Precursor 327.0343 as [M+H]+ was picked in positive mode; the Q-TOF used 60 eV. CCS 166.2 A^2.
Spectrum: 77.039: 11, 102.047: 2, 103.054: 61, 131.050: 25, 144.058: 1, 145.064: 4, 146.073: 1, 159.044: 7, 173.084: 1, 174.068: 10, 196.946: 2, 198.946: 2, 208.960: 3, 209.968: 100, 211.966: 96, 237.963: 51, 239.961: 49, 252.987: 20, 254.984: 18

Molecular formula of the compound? C13H15BrN2O3. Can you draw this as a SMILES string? COc1cc(Br)cc2c1OC1(C)CC2NC(=O)N1C.
